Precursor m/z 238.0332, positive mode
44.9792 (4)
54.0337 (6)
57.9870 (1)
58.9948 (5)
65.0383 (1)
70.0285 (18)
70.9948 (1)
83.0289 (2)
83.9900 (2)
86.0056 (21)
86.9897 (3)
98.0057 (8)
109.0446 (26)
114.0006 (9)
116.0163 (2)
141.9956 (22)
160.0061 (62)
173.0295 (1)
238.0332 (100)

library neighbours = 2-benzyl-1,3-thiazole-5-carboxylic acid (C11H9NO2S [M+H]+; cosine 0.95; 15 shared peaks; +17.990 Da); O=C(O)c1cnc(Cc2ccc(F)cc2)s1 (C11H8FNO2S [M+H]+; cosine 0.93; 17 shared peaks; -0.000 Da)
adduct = [M+H]+
formula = C11H8FNO2S
smiles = O=C(O)c1cnc(Cc2ccccc2F)s1
instrument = Orbitrap ID-X
collision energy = NCE 20/45/60 merged
